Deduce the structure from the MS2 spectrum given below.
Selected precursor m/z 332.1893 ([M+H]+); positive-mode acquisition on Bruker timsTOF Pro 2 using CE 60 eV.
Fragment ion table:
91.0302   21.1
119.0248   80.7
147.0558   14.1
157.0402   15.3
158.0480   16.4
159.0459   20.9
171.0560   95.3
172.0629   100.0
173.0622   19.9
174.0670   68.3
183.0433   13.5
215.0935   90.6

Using [M+H]+, the arithmetic 332.1893 - 1.0073 gives 331.1820 Da for M.
10 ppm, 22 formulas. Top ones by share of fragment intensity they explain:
C9H24ClF2N9 +2.7 ppm, 68%
C17H22FN5O +3.6 ppm, 93%
C13H27F2NO6 +4.2 ppm, 34%
C17H30FNS2 +5.0 ppm, 57%
Assigned: C17H22FN5O; ppm error +3.6; rings + double bonds 9.
Which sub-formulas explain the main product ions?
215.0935 C11H11N4O+, loss of C6H12FN
183.0433 C10H5N3O+, loss of C7H18FN2
174.0670 C9H8N3O+, loss of C8H15FN2
171.0560 C10H7N2O+, loss of C7H16FN3
157.0402 C9H5N2O+, loss of C8H18FN3
147.0558 C8H7N2O+, loss of C9H16FN3
119.0248 C6H3N2O+, loss of C11H20FN3
Proposed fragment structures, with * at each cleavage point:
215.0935 *C(=O)Nc1ccc(-n2nc(C)cc2C)nc1
119.0248 *C(=O)Nc1ccc(*)nc1
These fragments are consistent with N-[6-(3,5-dimethyl-1H-pyrazol-1-yl)pyridin-3-yl]-3-fluoro-3-methylpiperidine-1-carboxamide, C17H22FN5O (Cc1cc(C)n(-c2ccc(NC(=O)N3CCCC(C)(F)C3)cn2)n1).
